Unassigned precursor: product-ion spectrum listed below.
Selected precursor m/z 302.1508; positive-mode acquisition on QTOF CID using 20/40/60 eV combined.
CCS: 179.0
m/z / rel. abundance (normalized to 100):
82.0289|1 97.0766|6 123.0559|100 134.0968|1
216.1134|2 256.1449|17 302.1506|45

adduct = [M+H]+
neutral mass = 301.1426
precursor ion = C16H20N3O3+
fragments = 256.1449 C15H18N3O+, 123.0559 C6H7N2O+, 97.0766 C5H9N2+
neutral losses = CH2O2 (formic acid (or H2O + CO)) to 256.1449
formula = C16H19N3O3
rdbe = 9
groups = carboxylic acid, amide, benzene ring, pyrazole
smiles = Cc1c(C(=O)Nc2ccc(C(C)(C)C(=O)O)cc2)cnn1C
